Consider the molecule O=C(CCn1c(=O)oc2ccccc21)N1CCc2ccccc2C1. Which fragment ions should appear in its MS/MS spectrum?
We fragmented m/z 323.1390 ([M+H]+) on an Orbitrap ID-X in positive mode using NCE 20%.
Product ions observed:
134.0965:9 148.0393:15 188.1072:7 190.0500:100 323.1395:38
